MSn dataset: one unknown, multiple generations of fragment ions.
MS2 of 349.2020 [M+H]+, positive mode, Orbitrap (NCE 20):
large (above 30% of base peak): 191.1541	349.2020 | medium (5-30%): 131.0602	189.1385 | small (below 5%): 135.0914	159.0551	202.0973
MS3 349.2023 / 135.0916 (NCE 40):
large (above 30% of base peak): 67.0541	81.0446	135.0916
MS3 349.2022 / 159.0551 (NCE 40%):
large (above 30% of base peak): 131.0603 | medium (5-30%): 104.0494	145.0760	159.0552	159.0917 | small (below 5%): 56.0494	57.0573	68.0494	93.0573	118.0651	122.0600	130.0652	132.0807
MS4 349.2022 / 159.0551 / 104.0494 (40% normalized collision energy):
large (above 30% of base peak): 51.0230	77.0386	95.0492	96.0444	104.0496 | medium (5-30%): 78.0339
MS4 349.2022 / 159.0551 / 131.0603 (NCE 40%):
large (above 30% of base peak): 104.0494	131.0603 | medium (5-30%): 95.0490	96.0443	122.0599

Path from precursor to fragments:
C21H25N4O+, minus C13H14N2O gives C8H11N2+
C21H25N4O+, minus C12H18N2 gives C9H7N2O+, minus C2HNO gives C7H6N+
C21H25N4O+, minus C12H18N2 gives C9H7N2O+, minus CO gives C8H7N2+
FORMULA: C21H24N4O
SMILES: CCC1CN(c2ccccc2)CCN1C(=O)Cc1c[nH]c2ncccc12
NAME: 1-(2-ethyl-4-phenylpiperazin-1-yl)-2-{1H-pyrrolo[2,3-b]pyridin-3-yl}ethan-1-one
